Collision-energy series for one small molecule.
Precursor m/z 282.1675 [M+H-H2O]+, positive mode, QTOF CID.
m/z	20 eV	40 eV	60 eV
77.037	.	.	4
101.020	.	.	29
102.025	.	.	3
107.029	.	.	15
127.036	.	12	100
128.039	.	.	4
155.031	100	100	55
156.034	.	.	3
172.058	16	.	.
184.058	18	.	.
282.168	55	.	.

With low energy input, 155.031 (C8H5F2O+) is the prominent product ion; with high energy input, 127.036 (C7H5F2+) is.
{"fragments": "184.058 C9H8F2NO+; 172.058 C8H8F2NO+; 155.031 C8H5F2O+; 127.036 C7H5F2+; 107.029 C7H4F+", "formula": "C16H23F2NO2", "smiles": "CCC(CC)(CCO)CNC(=O)c1cc(C)c(F)cc1F"}
